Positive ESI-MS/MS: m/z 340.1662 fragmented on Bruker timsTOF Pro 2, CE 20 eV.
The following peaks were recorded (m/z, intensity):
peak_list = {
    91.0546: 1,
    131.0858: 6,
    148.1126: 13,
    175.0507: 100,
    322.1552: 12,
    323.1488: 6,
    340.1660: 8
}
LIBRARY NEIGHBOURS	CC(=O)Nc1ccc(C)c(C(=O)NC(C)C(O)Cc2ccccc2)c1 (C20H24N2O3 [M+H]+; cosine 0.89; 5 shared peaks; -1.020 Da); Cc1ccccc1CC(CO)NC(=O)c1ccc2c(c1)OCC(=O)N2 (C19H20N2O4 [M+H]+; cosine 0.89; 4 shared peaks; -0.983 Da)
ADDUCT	[M+H]+
FORMULA	C19H21N3O3
SMILES	CC(NC(=O)c1ccc2[nH]c(=O)n(C)c2c1)C(O)Cc1ccccc1
